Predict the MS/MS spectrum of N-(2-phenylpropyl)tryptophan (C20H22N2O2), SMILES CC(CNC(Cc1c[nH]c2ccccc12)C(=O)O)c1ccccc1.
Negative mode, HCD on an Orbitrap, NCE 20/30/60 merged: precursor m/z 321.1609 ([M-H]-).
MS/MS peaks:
mz=74.024, relInt=0.54; mz=86.024, relInt=0.05; mz=116.050, relInt=0.22; mz=142.066, relInt=0.06; mz=174.092, relInt=0.03; mz=186.056, relInt=0.02; mz=192.102, relInt=0.17; mz=203.082, relInt=0.07; mz=321.161, relInt=1.00
